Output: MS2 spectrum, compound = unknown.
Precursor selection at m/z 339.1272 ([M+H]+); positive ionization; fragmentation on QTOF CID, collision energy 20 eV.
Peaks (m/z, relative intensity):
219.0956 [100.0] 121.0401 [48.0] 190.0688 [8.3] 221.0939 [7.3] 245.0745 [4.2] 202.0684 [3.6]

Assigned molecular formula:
C18H18N4OS
Molecular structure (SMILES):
Cc1sc(CCNC(=O)Nc2cccnc2)nc1-c1ccccc1
